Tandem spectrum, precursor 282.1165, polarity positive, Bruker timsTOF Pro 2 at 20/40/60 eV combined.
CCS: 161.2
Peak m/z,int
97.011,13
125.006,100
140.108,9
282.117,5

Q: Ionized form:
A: [M+H]+
Q: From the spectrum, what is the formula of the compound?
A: C14H19NO3S
Q: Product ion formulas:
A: 140.108 C8H14NO+; 125.006 C6H5OS+; 97.011 C5H5S+
Q: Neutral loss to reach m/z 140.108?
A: C6H6O2S
Q: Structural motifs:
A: carboxylic acid; amide; piperidine; thiophene
Q: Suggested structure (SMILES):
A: Cc1cscc1C(=O)N1CCCCC1CCC(=O)O
